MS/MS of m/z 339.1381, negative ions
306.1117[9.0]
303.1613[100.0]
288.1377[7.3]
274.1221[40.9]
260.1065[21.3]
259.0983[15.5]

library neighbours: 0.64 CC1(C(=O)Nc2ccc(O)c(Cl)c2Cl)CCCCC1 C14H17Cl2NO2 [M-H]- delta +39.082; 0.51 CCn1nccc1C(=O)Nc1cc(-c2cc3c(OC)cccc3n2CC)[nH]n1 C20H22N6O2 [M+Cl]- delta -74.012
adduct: [M+Cl]-
formula: C19H20N4
fragments: 303.1613 C19H19N4-, 288.1377 C18H16N4-, 274.1221 C17H14N4-, 260.1065 C16H12N4-, 259.0983 C16H11N4-
rdbe: 12
smiles: c1(CCC)nc2c(C)cc(-c3nc4ccccc4n3C)cc2[nH]1
instrument: Orbitrap ID-X
collision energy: 60% (normalized)
